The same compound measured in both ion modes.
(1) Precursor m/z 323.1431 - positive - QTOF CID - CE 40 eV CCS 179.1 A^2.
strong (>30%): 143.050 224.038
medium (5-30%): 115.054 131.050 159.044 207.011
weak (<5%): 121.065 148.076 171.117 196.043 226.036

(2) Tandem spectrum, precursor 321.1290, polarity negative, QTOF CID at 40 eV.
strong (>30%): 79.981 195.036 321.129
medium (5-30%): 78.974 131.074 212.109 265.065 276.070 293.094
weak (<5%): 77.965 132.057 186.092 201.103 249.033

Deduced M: 322.1358 from 323.1431 as [M+H]+; 322.1363 from 321.1290 as [M-H]-.
Anyone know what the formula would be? C16H22N2O3S
Key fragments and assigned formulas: from the [M+H]+ precursor, 224.038 C10H10NO3S+, 207.011 C10H7O3S+, 143.050 C10H7O+, 115.054 C9H7+
What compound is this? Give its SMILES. C=C(C)CN(CC)C(=O)c1cc2c(c(S(N)(=O)=O)c1)CCC2
